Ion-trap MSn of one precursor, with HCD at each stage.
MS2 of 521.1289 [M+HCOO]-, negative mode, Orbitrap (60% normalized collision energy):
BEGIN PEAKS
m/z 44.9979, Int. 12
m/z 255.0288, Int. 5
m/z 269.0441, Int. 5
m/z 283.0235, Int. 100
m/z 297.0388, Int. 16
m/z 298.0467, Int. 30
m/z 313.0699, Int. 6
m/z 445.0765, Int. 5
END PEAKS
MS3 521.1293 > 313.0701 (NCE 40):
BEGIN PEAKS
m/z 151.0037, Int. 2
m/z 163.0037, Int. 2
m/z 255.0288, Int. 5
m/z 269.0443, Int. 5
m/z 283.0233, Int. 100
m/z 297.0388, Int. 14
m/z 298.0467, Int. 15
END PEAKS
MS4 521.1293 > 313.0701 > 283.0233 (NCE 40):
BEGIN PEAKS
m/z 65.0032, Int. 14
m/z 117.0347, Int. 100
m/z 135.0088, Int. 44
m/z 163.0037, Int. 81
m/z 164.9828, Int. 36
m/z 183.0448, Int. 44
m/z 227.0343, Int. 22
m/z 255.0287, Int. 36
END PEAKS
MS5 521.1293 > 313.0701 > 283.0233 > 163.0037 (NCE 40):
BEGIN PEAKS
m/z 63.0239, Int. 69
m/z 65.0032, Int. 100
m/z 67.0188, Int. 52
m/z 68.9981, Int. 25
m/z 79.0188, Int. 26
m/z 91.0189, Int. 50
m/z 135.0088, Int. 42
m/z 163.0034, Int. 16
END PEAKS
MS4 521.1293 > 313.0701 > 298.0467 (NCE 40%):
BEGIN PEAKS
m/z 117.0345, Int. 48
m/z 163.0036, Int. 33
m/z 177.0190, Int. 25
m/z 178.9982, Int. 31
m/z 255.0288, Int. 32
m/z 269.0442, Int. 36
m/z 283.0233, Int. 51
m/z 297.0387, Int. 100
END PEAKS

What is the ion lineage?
C24H25O13- -(C7H12O7)-> C17H13O6- -(C2H6)-> C15H7O6-
C24H25O13- -(C7H12O7)-> C17H13O6- -(CH3)-> C16H10O6-
Give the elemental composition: C23H24O11
Class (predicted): Flavonoids / Flavonoid glycosides
Any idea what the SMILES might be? COc1cc2oc(-c3ccc(OC4OC(CO)C(O)C(O)C4O)cc3)cc(=O)c2c(O)c1OC
Give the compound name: Cirsimarin
Source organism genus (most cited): Cirsium
